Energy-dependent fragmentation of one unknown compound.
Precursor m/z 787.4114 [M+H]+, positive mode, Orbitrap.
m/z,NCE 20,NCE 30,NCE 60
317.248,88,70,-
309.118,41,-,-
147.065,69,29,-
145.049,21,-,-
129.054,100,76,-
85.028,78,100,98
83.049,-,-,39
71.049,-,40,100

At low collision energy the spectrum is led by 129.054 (C6H9O3+); at high energy, 71.049 (C4H7O+) takes over.
Q: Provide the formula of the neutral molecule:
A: C39H62O16
Q: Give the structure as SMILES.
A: CC(=O)C1=CCC2C3CCC4CC(OC5OC(CO)C(OC6OC(C)C(O)C(O)C6O)C(O)C5OC5OC(CO)C(O)C(O)C5O)CCC4(C)C3CCC12C
